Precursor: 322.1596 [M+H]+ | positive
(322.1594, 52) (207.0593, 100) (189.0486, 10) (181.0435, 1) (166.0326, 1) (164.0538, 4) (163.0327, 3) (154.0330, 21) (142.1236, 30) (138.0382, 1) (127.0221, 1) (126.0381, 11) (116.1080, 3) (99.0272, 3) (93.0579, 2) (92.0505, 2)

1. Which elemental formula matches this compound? C16H23N3O2S
2. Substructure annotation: tertiary amine; morpholine; thiophene; pyrimidine
3. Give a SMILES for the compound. CCC1CN(C(C)c2nc3sc(C)c(C)c3c(=O)[nH]2)CCO1
4. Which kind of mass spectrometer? Bruker timsTOF Pro 2
5. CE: stepped 20/40/60 eV
